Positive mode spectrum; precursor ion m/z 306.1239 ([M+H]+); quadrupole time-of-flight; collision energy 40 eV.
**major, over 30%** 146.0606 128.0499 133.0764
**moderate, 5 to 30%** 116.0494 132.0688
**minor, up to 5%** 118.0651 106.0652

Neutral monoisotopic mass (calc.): 305.1164
Based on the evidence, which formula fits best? C18H15N3O2
Determine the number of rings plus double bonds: 13
Groups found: amide, lactam, benzene ring, indole
Proposed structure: O=C1CC(C(=O)Nc2ccc3[nH]ccc3c2)c2ccccc2N1
